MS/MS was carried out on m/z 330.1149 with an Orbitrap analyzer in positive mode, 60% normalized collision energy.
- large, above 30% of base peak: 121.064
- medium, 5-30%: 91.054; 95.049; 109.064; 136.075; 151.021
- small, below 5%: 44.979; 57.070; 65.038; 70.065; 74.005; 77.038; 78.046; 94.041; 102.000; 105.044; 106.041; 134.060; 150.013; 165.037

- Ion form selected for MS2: [M+H]+
- Molecular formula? C18H19NO3S
- In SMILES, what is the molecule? COc1ccc(C2SCC(=O)N2Cc2cccc(OC)c2)cc1
